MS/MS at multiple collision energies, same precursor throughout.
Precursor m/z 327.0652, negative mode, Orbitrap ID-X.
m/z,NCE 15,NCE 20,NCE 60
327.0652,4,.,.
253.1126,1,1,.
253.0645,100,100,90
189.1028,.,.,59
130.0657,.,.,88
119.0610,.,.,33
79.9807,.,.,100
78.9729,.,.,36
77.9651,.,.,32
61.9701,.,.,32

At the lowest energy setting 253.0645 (C11H13N2O3S-) is the base peak; at the highest, 79.9807 (H2NO2S-) is.
1. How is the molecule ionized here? [M-H]-
2. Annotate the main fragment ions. 253.0645 C11H13N2O3S-; 130.0657 C9H8N-; 79.9807 H2NO2S-; 78.9729 HNO2S-; 77.9651 NO2S-; 61.9701 NOS-
3. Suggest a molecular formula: C13H16N2O6S
4. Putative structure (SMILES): O=S(=O)(NOCC(=O)O)c1ccc2c(c1)CCCN2C(C)=O
